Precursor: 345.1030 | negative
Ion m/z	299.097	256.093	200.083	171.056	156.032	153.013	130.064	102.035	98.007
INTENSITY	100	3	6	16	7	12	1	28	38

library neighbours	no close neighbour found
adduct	[M+HCOO]-
candidate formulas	C15H16N4OS (+1.0 ppm), C10H11F3N8 (-3.6 ppm), C14H21ClN2OS (-5.0 ppm); 40 CHNOPSFCl formulas within 10 ppm
formula	C15H16N4OS
fragments	299.097 C15H15N4OS-, 200.083 C11H10N3O-, 171.056 C10H7N2O-, 153.013 C6H5N2OS-, 102.035 C7H4N-, 98.007 C4H4NS-
smiles	c1cc(C#N)ccc1C(C)NC(=O)NCc1nc(C)cs1
instrument	Bruker timsTOF Pro 2
collision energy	stepped 20/40/60 eV
ccs	186.1
